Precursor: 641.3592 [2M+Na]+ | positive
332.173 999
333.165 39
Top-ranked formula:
C19H23N3O
Instrument:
Bruker timsTOF Pro 2
Which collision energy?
40 eV
CCS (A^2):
244.7
